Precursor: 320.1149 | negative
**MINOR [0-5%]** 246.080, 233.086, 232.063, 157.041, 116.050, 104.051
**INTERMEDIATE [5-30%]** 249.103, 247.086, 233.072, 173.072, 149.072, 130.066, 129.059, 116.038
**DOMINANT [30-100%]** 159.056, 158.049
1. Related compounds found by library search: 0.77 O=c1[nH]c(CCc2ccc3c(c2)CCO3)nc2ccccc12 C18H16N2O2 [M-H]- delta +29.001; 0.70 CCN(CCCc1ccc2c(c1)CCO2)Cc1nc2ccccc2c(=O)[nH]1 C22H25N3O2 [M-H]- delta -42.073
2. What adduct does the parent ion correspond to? [M-H]-
3. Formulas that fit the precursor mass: C17H15N5O2 (-1.2 ppm), C14H16FN5O3 (-4.8 ppm), C17H20FNO2S (+7.2 ppm), C13H23NO6S (-7.6 ppm), C12H21ClFN5S (+9.8 ppm); 44 CHNOPSFCl formulas within 10 ppm
4. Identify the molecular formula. C17H15N5O2
5. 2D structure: NC(=O)Cc1ccc(NC(=O)c2ccccc2-n2ccnn2)cc1
6. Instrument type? Bruker timsTOF Pro 2
7. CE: 40 eV
8. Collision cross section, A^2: 180.4
